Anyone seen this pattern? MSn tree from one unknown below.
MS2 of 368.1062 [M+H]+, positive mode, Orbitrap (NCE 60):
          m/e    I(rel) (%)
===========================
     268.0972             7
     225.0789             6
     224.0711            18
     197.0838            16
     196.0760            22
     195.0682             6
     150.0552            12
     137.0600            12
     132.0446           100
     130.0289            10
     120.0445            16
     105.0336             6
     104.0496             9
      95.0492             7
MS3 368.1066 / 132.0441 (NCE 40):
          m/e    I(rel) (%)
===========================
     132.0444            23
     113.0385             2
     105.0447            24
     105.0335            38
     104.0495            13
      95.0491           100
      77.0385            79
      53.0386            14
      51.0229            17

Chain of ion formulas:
C19H18N3O3S+, minus C11H12N2O2S gives C8H6NO+
Formula	C19H17N3O3S
Smiles	COc1cccc(C=Nc2ccccc2C(=O)Nc2nccs2)c1OC
